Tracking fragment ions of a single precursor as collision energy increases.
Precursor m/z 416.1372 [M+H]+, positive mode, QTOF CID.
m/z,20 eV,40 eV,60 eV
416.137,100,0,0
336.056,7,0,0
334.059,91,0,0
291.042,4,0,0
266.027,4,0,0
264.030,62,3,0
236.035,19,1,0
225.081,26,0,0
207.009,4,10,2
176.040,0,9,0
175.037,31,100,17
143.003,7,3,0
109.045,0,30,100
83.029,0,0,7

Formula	C17H20F3N5O2S
Smiles	O=C(CSc1nnnn1C1CCCCC1)NCc1ccccc1OC(F)(F)F
